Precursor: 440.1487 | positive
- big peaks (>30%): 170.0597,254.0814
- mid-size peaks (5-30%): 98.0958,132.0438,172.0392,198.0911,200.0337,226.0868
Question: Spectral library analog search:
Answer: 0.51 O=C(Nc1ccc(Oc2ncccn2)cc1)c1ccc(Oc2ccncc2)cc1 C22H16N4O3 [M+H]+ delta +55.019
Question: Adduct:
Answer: [M+H]+
Question: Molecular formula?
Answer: C27H21NO5
Question: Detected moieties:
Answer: ester; imide; ketone; benzene ring
Question: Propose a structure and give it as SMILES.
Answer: O=C(OCC(=O)c1cccc2ccccc12)c1cccc(N2C(=O)C3CC=CCC3C2=O)c1
Question: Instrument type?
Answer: Orbitrap ID-X
Question: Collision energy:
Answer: NCE 60
